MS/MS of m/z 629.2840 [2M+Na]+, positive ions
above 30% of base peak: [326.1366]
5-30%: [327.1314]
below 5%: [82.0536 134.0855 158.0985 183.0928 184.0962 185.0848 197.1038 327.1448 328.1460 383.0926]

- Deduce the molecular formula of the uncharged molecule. C17H21NO4
- Output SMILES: O=C(Cc1ccc(C(=O)O)cc1)NC1CC2CCC(C1)C2O
- MS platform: Bruker timsTOF Pro 2
- Energy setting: 60 eV
- Collision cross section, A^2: 243.2
